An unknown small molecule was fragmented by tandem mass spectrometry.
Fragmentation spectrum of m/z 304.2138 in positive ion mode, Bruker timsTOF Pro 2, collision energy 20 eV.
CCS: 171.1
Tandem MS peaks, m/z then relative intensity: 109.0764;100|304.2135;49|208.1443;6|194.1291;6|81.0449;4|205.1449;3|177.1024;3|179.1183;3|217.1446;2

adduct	[M+H]+
formula	C16H25N5O
smiles	CCn1cc(CNC2CCCOC2c2nccn2CC)cn1
